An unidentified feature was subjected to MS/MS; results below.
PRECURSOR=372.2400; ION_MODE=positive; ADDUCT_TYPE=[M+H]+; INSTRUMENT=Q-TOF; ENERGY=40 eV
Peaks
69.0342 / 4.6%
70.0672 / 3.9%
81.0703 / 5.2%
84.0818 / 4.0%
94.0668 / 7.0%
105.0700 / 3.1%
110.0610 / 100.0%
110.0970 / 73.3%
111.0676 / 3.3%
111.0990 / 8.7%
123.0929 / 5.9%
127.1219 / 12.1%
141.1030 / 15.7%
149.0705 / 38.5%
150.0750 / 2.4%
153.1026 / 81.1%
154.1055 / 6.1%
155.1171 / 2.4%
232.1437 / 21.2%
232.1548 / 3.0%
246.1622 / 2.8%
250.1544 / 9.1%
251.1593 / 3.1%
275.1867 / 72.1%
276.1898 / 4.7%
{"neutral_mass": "371.2321", "fragments": "275.1867 C15H23N4O+; 153.1026 C8H13N2O+; 149.0705 C8H9N2O+; 110.0970 C7H12N+; 110.0610 C6H8NO+", "formula": "C20H29N5O2", "smiles": "Cc1cnccc1CNC(=O)NCC1CCN(Cc2nc(C)c(C)o2)CC1"}
